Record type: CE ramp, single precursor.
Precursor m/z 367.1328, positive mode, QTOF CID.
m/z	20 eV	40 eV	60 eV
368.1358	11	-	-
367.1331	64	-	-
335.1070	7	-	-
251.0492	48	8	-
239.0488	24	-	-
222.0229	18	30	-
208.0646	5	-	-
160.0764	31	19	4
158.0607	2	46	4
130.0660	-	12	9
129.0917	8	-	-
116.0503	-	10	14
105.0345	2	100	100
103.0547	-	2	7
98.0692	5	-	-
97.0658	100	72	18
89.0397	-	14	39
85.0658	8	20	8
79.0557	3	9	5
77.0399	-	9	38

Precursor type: [M+H]+
Formula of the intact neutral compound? C17H22N2O5S
Canonical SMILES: COCC1(CNS(=O)(=O)c2nc(C)oc2-c2ccccc2)CCCO1
